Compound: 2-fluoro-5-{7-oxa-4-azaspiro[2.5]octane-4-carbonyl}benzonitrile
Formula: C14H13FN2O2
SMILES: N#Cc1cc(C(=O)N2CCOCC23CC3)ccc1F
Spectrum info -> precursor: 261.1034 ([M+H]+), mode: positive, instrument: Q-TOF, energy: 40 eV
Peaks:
100.018 6
120.025 39
148.020 100
148.032 15
192.046 3
Ion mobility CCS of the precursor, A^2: 158.7
